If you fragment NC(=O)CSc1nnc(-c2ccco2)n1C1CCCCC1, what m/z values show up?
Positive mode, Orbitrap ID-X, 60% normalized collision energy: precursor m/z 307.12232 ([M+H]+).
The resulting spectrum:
- 180.02260  100 <C7H6N3OS+>
- 121.03956  42
- 94.02866  32
- 71.99013  23 <C2H2NS+>
- 55.05420  21 <C4H7+>
- 208.01759  20 <C8H6N3O2S+>
- 136.05051  9 <C6H6N3O+>
- 166.00697  8 <C6H4N3OS+>
- 96.04430  7
- 152.02759  7 <C6H6N3S+>
- 149.03455  6
- 83.08543  6 <C6H11+>
